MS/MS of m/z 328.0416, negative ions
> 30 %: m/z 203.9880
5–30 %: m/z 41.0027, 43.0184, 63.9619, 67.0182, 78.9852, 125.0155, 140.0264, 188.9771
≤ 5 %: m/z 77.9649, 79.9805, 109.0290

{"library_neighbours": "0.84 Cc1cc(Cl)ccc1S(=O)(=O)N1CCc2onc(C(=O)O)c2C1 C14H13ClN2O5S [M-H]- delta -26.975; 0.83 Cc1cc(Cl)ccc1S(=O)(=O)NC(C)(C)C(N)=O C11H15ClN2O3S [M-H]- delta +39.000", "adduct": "[M-H]-", "neutral_mass": "329.0489", "candidate_formulas": "C14H16ClNO4S (+0.1 ppm), C16H7N7S (+1.6 ppm), C11H14ClF2NO6 (+3.4 ppm); 44 CHNOPSFCl formulas within 5 ppm", "formula": "C14H16ClNO4S", "precursor_ion": "C14H15ClNO4S-", "fragments": "109.0290 C6H5O2-, 79.9805 H2NO2S-, 78.9852 CH3O2S-, 77.9649 NO2S-, 67.0182 C4H3O-, 63.9619 O2S-, 43.0184 C2H3O-, 41.0027 C2HO-", "smiles": "Cc1c(Cl)cccc1S(=O)(=O)NCCC(O)c1ccco1", "instrument": "Orbitrap ID-X", "collision_energy": "NCE 60"}
